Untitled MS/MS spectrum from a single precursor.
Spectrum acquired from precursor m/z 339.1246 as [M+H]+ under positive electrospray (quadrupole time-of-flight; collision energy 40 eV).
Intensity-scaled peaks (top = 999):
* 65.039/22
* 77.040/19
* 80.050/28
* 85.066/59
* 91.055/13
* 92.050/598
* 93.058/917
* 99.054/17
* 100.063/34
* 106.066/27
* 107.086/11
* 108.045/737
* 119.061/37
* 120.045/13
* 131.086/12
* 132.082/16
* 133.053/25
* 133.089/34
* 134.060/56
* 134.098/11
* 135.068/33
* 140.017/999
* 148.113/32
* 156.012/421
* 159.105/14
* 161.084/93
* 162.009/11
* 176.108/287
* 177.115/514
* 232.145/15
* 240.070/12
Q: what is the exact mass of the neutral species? 338.1161. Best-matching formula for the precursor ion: C13H19N6O3S+. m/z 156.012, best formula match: C6H6NO2S+. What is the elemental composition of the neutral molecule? C13H18N6O3S. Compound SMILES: CC(C)CC(=O)Nc1ccc(S(=O)(=O)Nc2nnn(C)n2)cc1.
